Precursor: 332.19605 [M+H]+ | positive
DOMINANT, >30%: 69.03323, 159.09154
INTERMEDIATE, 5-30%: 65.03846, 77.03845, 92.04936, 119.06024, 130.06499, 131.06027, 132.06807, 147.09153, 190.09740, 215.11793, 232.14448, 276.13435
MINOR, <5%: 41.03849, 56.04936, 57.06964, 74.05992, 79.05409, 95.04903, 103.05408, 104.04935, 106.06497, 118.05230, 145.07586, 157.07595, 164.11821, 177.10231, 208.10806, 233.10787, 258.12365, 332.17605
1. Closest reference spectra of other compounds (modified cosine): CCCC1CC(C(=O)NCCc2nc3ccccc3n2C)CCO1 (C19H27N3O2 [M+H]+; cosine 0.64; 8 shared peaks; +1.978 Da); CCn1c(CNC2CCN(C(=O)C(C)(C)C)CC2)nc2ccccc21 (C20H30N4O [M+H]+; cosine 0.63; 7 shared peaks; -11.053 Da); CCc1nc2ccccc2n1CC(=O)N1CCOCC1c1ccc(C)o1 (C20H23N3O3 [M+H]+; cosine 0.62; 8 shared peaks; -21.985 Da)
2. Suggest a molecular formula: C18H25N3O3
3. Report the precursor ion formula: C18H26N3O3+
4. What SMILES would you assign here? C(=O)(Nc1ccccc1NC1CN(C(=O)OC(C)(C)C)C1)C1CC1
5. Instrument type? Orbitrap ID-X, MSn scans merged into one pseudo-MS2
6. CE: NCE 20/30/40/60 merged
